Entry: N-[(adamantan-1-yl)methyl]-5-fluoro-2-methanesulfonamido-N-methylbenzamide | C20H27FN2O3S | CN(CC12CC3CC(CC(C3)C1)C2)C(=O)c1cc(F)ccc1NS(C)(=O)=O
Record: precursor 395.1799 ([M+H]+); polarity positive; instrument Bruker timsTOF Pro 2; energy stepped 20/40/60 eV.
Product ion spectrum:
[395.1811,100][C20H28FN2O3S+] [216.0132,34][C8H7FNO3S+] [180.1754,18][C12H22N+] [178.1598,12]
[149.1333,46] [138.0357,23][C7H5FNO+] [137.0281,12] [123.0486,12]
Collision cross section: 190.8
